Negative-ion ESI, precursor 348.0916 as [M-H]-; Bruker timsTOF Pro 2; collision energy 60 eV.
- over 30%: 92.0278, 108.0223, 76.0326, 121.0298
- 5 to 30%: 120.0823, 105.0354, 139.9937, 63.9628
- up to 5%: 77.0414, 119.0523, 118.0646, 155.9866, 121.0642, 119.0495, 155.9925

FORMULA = C17H19NO5S
SMILES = CCOc1ccc(S(=O)(=O)N(C)c2ccc(C)cc2)cc1C(=O)O
